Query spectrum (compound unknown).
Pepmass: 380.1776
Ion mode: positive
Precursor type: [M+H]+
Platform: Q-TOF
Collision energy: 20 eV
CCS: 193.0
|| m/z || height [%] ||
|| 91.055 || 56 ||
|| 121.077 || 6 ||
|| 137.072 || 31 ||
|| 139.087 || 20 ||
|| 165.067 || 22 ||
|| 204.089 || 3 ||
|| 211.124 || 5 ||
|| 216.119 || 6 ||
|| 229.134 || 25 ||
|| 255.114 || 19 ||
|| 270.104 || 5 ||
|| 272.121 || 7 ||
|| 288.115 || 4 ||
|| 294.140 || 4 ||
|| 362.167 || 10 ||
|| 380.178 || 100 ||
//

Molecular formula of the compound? C22H22FN3O2. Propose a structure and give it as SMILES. Cc1cc(F)ccc1NC(=O)C1CCOC1c1ccnn1Cc1ccccc1.
